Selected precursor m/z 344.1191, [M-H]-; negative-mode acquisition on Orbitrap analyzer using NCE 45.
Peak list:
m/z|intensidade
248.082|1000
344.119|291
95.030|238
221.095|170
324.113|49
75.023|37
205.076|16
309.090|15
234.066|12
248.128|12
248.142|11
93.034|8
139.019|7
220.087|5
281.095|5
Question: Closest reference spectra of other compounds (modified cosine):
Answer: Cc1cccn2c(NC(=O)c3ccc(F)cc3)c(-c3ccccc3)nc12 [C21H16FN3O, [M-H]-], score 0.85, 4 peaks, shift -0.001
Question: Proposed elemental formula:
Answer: C21H16FN3O
Question: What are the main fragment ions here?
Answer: 324.113 C21H14N3O-; 248.082 C15H10N3O-; 221.095 C14H11N3-; 95.030 C6H4F-; 75.023 C6H3-
Question: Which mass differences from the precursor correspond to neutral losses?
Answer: FH (hydrogen fluoride) to 324.113
Question: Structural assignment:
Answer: Cc1cc(-c2nc3ccccc3[nH]2)ccc1NC(=O)c1ccccc1F
